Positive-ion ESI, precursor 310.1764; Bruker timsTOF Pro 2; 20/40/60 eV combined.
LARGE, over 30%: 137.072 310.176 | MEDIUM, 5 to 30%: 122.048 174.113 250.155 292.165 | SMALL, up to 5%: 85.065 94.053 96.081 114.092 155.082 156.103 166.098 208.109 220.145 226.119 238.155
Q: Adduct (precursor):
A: [M+H]+
Q: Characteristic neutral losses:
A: H2O (water) to 292.165, C2H4O2 (acetic acid) to 250.155
Q: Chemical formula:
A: C15H23N3O4
Q: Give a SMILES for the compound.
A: C1(CN(CCC(=O)O)C(=O)c2cc(C(C)C)[nH]n2)CCCO1
